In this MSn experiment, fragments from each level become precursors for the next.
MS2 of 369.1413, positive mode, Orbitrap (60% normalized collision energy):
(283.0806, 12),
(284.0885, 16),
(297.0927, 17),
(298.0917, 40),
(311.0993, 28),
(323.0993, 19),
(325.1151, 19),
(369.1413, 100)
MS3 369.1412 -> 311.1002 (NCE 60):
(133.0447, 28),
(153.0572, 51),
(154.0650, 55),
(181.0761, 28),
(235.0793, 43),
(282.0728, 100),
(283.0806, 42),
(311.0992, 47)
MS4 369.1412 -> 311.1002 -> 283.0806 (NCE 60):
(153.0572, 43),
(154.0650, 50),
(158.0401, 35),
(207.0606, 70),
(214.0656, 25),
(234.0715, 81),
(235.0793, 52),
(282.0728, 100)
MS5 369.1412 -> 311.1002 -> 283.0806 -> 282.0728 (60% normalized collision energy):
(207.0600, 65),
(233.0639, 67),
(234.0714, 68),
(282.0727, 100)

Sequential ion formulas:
C21H19F2N2O2+ -(C3H6O)-> C18H13F2N2O+ -(CH2N)-> C17H11F2NO+ -(H)-> C17H10F2NO+
Precursor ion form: [M+H]+. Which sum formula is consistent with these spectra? C21H18F2N2O2. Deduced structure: Oc1c(F)cc(-c2cnccc2-c2ccc(N3CCOCC3)cc2)cc1F.
